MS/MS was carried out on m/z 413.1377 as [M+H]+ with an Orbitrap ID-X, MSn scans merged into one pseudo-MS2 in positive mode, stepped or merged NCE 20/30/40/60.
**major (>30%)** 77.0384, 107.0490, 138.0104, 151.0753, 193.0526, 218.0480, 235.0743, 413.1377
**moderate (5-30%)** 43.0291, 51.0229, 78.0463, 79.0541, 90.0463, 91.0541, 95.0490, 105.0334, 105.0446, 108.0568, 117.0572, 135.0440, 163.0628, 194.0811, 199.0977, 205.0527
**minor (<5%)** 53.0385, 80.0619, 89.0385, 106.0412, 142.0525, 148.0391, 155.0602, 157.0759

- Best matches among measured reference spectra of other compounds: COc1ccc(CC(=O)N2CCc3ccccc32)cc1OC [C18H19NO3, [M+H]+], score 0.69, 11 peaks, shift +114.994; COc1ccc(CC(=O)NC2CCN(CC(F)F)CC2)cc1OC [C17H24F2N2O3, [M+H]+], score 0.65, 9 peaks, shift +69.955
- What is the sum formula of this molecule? C21H21ClN4O3
- What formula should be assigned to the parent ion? C21H22ClN4O3+
- What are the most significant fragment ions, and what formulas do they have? 235.0743 C11H12ClN4+, 218.0480 C11H9ClN3+, 193.0526 C10H10ClN2+, 151.0753 C9H11O2+, 107.0490 C7H7O+, 105.0334 C7H5O+, 95.0490 C6H7O+, 77.0384 C6H5+
- Which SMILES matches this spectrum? COc1ccc(CC(=O)NN=Cc2c(C)nn(-c3ccccc3)c2Cl)cc1OC
